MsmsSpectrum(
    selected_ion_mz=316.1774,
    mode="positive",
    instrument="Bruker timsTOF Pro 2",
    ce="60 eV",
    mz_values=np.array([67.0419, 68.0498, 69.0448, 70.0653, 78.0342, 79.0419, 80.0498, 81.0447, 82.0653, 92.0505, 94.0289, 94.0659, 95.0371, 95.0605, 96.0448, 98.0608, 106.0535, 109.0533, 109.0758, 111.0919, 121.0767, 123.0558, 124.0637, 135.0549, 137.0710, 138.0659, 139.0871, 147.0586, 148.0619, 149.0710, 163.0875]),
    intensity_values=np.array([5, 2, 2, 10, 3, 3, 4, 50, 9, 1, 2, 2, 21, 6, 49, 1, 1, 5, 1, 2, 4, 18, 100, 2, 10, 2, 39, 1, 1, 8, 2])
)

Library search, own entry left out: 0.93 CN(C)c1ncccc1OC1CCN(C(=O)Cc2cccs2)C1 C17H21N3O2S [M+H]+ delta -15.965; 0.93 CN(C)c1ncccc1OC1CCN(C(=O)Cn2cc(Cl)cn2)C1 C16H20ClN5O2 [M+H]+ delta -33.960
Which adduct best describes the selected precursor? [M+H]+
Formulas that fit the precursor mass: C10H27Cl2N7 (-1.2 ppm), C16H21N5O2 (+1.9 ppm), C15H25NO6 (+6.1 ppm), C12H27ClFN3O3 (-7.5 ppm), C9H26FN7S2 (+8.3 ppm); 24 CHNOPSFCl formulas within 10 ppm
What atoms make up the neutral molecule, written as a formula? C16H21N5O2
Which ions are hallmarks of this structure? 70.0653 = pyrrolinium (proline/pyrrolidine immonium)
Best-matching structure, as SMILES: CN(C)c1ncccc1OC1CCN(C(=O)Cn2cccn2)C1
